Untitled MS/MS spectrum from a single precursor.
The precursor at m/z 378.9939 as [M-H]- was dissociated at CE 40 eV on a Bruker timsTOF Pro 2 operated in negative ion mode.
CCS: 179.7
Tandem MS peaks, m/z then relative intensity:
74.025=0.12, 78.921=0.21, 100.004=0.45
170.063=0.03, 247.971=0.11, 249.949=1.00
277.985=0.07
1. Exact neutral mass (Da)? 380.0008
2. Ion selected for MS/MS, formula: C15H12BrN2O5-
3. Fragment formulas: 249.949 C10H5BrNO2-, 100.004 C3H2NO3-, 78.921 Br-
4. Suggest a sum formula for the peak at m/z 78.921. Br-
5. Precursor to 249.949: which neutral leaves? C5H7NO3
6. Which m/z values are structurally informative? 78.921 = bromide; 74.025 = glycinate
7. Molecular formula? C15H13BrN2O5
8. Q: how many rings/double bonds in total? 10
9. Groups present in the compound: carboxylic acid, amide, benzene ring, aryl bromide
10. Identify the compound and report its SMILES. O=C(O)CNC(=O)c1c[nH]cc1-c1cc(Br)c2c(c1)OCCO2
